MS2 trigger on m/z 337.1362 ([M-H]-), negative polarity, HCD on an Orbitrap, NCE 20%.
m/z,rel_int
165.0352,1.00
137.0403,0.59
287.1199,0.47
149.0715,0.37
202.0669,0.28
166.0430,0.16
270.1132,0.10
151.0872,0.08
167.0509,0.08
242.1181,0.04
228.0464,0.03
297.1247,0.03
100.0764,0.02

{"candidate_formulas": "C14H24ClF5O (-0.3 ppm), C12H21ClF2N6O (+0.4 ppm), C17H20F2N2O3 (-2.1 ppm), C12H23FN4O4S (+3.2 ppm), C10H20F2N8OS (-4.2 ppm); 28 CHNOPSFCl formulas within 5 ppm", "formula": "C17H20F2N2O3", "fragments": "287.1199 C16H16FN2O2-; 149.0715 C8H9N2O-; 137.0403 C8H6FO-", "smiles": "CC(C)N1C(=O)CCC1C(=O)NC1(c2c(F)cccc2F)COC1", "name": "(2S)-N-[3-(2,6-difluorophenyl)oxetan-3-yl]-5-oxo-1-(propan-2-yl)pyrrolidine-2-carboxamide"}
